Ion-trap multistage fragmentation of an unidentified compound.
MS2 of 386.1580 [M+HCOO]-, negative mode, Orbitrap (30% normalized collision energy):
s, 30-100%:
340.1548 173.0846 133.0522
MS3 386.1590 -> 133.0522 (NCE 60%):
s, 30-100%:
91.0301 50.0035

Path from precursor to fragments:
C17H20N7O4- -(C11H15N3O4)-> C6H5N4-
FORMULA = C16H19N7O2
SMILES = n1cnc(NC2CCN(c3cc(=O)n(C)c(=O)n3C)C2)c2cccn12
